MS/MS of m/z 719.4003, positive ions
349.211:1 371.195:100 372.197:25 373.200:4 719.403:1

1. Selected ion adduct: [2M+Na]+
2. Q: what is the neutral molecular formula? C19H28N2O4
3. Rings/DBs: 7
4. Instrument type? Bruker timsTOF Pro 2
5. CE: 20/40/60 eV combined
6. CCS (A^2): 263.7
